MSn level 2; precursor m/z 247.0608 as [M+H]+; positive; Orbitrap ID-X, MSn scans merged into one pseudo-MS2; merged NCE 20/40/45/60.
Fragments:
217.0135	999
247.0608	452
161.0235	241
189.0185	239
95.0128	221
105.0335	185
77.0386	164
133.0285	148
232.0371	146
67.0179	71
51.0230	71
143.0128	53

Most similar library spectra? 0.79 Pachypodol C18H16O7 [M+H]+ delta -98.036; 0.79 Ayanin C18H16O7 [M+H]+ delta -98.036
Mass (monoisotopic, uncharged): 246.0528
Which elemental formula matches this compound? C13H10O5
Natural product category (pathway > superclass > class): Shikimates and Phenylpropanoids > Coumarins
Annotation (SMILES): COc1c2ccoc2c(OC)c2oc(=O)ccc12
Name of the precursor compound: Isopimpinellin
